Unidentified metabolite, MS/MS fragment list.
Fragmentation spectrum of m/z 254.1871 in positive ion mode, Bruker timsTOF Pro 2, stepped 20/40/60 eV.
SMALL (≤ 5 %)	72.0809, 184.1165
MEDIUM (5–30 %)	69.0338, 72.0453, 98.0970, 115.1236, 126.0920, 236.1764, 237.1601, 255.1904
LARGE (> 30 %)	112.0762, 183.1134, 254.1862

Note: [M+H]+ assumed; M = 254.1871 - 1.0073 = 253.1798 Da.
3 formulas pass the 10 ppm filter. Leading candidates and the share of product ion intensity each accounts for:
C10H24FN3O3 -1.4 ppm, 24%
C13H23N3O2 +3.1 ppm, 92%
C8H24ClN7 +6.5 ppm, 45%
Alternative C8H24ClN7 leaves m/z 126.0920 unexplained; C13H23N3O2 annotates it as C7H12NO+.
Consensus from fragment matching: C13H23N3O2 (+3.1 ppm error, RDBE 4).
Breaking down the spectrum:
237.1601 C13H21N2O2+, loss of ammonia (H3N)
236.1764 C13H22N3O+, loss of water (H2O)
183.1134 C9H15N2O2+, loss of C4H9N
126.0920 C7H12NO+, loss of C6H12N2O
115.1236 C6H15N2+, loss of C7H9NO2
112.0762 C6H10NO+, loss of C7H14N2O
98.0970 C6H12N+, loss of C7H12N2O2
72.0453 C3H6NO+, loss of C10H18N2O
69.0338 C4H5O+, loss of C9H19N3O
Fragment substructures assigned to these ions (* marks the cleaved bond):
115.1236 *N1CCNC(C)(C)C1
112.0762 *C1CC(C)CC(=O)N1
98.0970 *CCNC(C)(C)C*
69.0338 *C(=O)CC(*)C
So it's O=C1CC(C)CC(C(=O)N2CCNC(C)(C)C2)N1, which fits C13H23N3O2.
